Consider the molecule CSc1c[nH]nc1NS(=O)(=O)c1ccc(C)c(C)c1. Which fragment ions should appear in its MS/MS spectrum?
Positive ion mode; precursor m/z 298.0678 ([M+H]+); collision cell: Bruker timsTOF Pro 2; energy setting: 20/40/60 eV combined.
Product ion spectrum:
129.036 (100) <C6H9OS+>,
114.013 (85) <C3H4N3S+>,
105.070 (20) <C8H9+>,
169.032 (6) <C8H9O2S+>,
77.039 (6) <C6H5+>,
79.055 (5),
103.055 (4) <C8H7+>,
298.069 (3) <C12H16N3O2S2+>
CCS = 167.9
